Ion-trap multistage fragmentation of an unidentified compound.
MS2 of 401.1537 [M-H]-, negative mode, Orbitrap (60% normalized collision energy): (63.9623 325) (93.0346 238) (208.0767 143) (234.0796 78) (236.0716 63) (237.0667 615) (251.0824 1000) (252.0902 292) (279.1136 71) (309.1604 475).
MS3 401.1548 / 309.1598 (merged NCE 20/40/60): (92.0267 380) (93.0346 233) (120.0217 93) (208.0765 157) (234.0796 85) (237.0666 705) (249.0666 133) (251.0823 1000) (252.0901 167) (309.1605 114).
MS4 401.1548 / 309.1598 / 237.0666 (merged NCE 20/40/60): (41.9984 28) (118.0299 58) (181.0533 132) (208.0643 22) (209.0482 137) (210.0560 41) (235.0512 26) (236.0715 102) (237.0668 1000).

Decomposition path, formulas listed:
C21H25N2O4S-, minus C2H4O2S gives C19H21N2O2-, minus C5H12 gives C14H9N2O2-
formula	C21H26N2O4S
smiles	CCCCOc1ccc(C(=O)Nc2cc(N3CCCS3(=O)=O)ccc2C)cc1
